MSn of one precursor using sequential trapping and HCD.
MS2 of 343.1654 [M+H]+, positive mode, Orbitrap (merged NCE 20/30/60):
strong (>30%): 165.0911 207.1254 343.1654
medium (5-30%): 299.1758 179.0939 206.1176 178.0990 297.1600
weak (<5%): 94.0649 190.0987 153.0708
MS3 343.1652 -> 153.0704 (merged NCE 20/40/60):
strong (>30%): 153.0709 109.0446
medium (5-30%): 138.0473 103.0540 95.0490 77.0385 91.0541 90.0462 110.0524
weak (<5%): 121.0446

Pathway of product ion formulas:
C19H23N2O4+ -(C7H14N2O4)-> C12H9+
formula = C19H22N2O4
smiles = COc1cc2c(cc1OC)CCN(C(C(=O)O)c1cccnc1)CC2
